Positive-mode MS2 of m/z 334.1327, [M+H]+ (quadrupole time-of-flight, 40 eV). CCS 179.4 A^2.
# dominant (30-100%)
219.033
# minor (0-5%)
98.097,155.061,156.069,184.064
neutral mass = 333.1244
precursor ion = C17H21ClN3O2+
fragments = 219.033 C11H8ClN2O+, 156.069 C10H8N2+
formula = C17H20ClN3O2
rdbe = 9
groups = amide, alcohol, benzene ring, pyrrolidine, pyrazole, aryl chloride
smiles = c1ccc(Cl)c(-n2nc(C(=O)N3CCCC3(C)CO)cc2C)c1
